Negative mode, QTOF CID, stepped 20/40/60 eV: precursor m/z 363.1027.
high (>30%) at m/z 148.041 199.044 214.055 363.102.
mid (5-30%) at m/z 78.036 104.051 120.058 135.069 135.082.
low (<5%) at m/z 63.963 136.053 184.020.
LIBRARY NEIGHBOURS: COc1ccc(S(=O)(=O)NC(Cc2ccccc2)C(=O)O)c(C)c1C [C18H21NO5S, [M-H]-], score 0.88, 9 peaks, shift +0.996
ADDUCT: [M-H]-
CANDIDATE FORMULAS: C9H22ClFN6O4S (+1.1 ppm), C17H20N2O5S (+1.9 ppm), C12H15F3N6O4 (-2.0 ppm); 124 CHNOPSFCl formulas within 10 ppm
FORMULA: C17H20N2O5S
PRECURSOR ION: C17H19N2O5S-
FRAGMENTS: 214.055 C9H12NO3S-, 199.044 C9H11O3S-, 148.041 C8H6NO2-
SMILES: COc1cc(C)c(S(=O)(=O)NC(Cc2ccncc2)C(=O)O)cc1C
NAME: 2-(4-methoxy-2,5-dimethylbenzenesulfonamido)-3-(pyridin-4-yl)propanoic acid
